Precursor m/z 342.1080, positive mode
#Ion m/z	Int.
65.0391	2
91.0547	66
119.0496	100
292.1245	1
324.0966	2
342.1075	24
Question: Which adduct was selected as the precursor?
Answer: [M+H]+
Question: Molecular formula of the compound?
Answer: C18H16FN3OS
Question: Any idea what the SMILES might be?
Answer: Cc1ccccc1C(=O)Nc1cc(F)ccc1Sc1nccn1C
Question: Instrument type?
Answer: Bruker timsTOF Pro 2
Question: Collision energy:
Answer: stepped 20/40/60 eV
Question: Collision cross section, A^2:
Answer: 177.6
